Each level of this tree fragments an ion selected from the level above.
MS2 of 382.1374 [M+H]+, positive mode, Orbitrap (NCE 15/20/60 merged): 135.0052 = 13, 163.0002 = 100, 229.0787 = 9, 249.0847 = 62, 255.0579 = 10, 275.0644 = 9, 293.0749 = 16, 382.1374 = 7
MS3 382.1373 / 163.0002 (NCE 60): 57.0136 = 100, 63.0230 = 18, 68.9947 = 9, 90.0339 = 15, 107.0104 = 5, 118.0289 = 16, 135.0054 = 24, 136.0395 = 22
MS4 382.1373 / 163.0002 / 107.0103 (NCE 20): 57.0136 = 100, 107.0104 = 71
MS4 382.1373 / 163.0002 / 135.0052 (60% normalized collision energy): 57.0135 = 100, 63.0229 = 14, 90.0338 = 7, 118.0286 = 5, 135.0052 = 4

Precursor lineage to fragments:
C18H19F3N3O3+, minus C12H17N3O gives C6H2F3O2+, minus C2O2 gives C4H2F3+
C18H19F3N3O3+, minus C12H17N3O gives C6H2F3O2+, minus CO gives C5H2F3O+
- Formula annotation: C18H18F3N3O3
- Structure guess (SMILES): c1cc(C(=O)N2CCN(C(=O)Nc3ccc(C)cc3)CC2)c(C(F)(F)F)o1
